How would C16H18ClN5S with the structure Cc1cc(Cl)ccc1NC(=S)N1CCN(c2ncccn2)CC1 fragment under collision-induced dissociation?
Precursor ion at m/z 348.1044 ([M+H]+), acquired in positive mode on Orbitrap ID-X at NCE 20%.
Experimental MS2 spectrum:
- abundant (> 30 %): 165.1133 207.0698
- less abundant (5–30 %): 122.0710 348.1039
- low abundance (≤ 5 %): 148.0867 183.9980
